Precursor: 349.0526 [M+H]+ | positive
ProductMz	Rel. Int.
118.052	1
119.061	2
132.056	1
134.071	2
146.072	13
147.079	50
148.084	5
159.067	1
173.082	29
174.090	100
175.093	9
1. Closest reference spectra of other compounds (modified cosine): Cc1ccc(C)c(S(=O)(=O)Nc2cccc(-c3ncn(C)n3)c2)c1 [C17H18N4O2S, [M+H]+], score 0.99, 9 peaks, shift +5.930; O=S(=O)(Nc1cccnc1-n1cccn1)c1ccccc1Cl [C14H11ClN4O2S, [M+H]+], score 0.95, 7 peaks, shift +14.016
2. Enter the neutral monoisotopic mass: 348.0448
3. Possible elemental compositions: C15H13ClN4O2S (+1.6 ppm), C12H11ClF2N4O4 (+4.7 ppm), C12H16F4O3S2 (-6.8 ppm); 134 CHNOPSFCl formulas within 10 ppm
4. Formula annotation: C15H13ClN4O2S
5. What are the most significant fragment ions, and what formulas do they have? 173.082 C9H9N4+; 146.072 C8H8N3+
6. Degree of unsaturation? 11
7. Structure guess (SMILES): Cn1cnc(-c2cccc(NS(=O)(=O)c3ccccc3Cl)c2)n1
8. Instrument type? Bruker timsTOF Pro 2
9. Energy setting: 40 eV
10. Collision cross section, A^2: 182.0
